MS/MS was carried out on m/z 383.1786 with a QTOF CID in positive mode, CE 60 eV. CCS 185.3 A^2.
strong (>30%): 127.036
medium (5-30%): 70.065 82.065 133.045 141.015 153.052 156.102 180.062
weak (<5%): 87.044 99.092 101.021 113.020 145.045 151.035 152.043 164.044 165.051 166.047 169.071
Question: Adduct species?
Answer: [M+H]+
Question: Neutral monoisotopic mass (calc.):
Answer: 382.1704
Question: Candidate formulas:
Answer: C20H28FO4P (+1.0 ppm), C19H24F2N2O4 (+2.4 ppm), C16H28F2N2O4S (-6.4 ppm), C18H22N8S (+6.6 ppm); 88 CHNOPSFCl formulas within 10 ppm
Question: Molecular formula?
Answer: C19H24F2N2O4
Question: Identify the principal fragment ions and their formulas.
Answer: 156.102 C8H14NO2+, 141.015 C7H3F2O+, 127.036 C7H5F2+, 82.065 C5H8N+, 70.065 C4H8N+
Question: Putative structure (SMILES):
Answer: COC(=O)CCN1CCCC(NC2CCOC2c2ccc(F)c(F)c2)C1=O
Question: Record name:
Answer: rac-methyl 3-(3-{[(2R,3S)-2-(3,4-difluorophenyl)oxolan-3-yl]amino}-2-oxopiperidin-1-yl)propanoate
